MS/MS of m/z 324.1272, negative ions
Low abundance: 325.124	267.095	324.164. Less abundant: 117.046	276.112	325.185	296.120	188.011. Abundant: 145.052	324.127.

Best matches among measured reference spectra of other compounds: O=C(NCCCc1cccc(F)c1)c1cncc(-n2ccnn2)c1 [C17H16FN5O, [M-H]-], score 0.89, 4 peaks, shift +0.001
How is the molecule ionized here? [M-H]-
Neutral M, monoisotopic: 325.1339
Elemental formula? C17H16FN5O
Note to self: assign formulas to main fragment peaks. 145.052 C7H5N4-; 117.046 C7H5N2-
Tentative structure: CC(CNC(=O)c1cncc(-n2ccnn2)c1)c1ccc(F)cc1
Instrument: Bruker timsTOF Pro 2
CE: 20 eV
CCS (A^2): 186.3
